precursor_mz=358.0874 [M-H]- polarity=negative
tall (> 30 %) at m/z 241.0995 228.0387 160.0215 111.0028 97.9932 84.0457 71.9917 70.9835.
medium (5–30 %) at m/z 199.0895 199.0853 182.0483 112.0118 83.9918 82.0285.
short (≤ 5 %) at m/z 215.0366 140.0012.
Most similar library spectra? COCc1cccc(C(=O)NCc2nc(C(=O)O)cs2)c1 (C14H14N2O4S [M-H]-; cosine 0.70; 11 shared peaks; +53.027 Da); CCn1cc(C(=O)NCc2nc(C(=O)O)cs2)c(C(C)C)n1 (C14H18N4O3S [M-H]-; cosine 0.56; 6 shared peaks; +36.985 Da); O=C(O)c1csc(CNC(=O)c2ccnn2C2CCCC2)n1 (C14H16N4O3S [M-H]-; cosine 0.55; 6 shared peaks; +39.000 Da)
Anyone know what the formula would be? C17H17N3O4S
Major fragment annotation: 112.0118 C4H4N2S-, 111.0028 C4H3N2S-, 84.0457 C4H6NO-, 83.9918 C3H2NS-
Identity: 2-[({3-[(2-oxopyrrolidin-1-yl)methyl]phenyl}formamido)methyl]-1,3-thiazole-4-carboxylic acid
Q: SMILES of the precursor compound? O=C(NCc1nc(C(=O)O)cs1)c1cccc(CN2CCCC2=O)c1
Which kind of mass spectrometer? Bruker timsTOF Pro 2
CE: 60 eV
CCS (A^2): 185.5
